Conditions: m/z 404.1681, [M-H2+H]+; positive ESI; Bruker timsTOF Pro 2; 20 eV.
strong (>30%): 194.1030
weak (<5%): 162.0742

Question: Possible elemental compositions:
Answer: C20H22F3N5O (-2.9 ppm), C17H32ClN5S2 (-5.7 ppm), C13H29ClFN5O6 (-6.3 ppm), C16H30F3NO5S (-7.9 ppm), C20H33ClFNS2 (+9.3 ppm); 109 CHNOPSFCl formulas within 10 ppm
Question: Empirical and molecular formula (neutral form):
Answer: C20H22F3N5O
Question: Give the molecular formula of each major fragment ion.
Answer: 194.1030 C8H12N5O+
Question: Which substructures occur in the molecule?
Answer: methoxy; benzene ring; pyrimidine; trifluoromethyl
Question: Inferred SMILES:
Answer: COCc1cc(N(C)C2CCCC2c2ccc(C(F)(F)F)cc2)n2ncnc2n1
